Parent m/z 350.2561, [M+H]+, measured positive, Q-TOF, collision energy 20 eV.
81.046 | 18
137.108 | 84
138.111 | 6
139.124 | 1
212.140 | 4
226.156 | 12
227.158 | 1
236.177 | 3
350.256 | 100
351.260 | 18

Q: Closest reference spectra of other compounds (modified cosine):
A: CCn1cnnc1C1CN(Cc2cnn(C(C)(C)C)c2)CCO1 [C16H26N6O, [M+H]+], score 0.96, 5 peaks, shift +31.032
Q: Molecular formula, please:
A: C18H31N5O2
Q: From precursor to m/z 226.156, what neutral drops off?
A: C7H12N2
Q: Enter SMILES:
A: COC1CNC(C(=O)N2CCN(Cc3cnn(C(C)(C)C)c3)CC2)C1
